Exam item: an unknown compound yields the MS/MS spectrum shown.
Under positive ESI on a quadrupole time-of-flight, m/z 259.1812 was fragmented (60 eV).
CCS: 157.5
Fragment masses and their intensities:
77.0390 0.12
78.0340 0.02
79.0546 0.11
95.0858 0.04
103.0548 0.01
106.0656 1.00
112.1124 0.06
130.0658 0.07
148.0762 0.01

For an [M+H]+ ion, the uncharged species has mass 259.1812 - 1.0073 = 258.1739 Da.
7 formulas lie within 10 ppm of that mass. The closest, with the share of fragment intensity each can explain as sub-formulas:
C13H23FN2O2 -1.7 ppm, 14%
C16H22N2O +2.8 ppm, 100%
C6H20F2N8O +4.3 ppm, 69%
C9H19FN8 +8.7 ppm, 94%
Formula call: C16H22N2O | +2.8 ppm | RDBE 7
Peak-by-peak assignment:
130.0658 C9H8N+, loss of C7H15NO
112.1124 C7H14N+, loss of C9H9NO
106.0656 C7H8N+, loss of C9H15NO
79.0546 C6H7+, loss of C10H16N2O
77.0390 C6H5+, loss of C10H18N2O; phenyl
Product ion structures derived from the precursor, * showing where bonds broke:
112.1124 *N1C2CCCC1CC2
106.0656 *Cc1ccccc1N*
79.0546 *c1ccccc1*
77.0390 *c1ccccc1*
Our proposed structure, c1(CN2C3CCCC2CC3)ccccc1NC(C)=O, matches the formula C16H22N2O.
